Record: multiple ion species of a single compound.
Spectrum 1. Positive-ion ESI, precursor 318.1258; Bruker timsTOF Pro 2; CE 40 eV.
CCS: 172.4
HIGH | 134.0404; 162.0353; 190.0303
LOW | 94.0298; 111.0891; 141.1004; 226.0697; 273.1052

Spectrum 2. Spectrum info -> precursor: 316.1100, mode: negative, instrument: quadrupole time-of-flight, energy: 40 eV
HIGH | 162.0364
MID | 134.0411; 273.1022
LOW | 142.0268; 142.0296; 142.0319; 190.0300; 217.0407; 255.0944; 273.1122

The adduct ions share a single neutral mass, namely 317.1185 from 318.1258 as [M+H]+; 317.1173 from 316.1100 as [M-H]-.
So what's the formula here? C16H16FN3O3
Assigned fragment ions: from the [M+H]+ precursor, 190.0303 C10H5FNO2+, 162.0353 C9H5FNO+, 134.0404 C8H5FN+
Structure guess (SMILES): CC1CN(C(=O)c2cc(=O)[nH]c3cc(F)ccc23)CC1C(N)=O
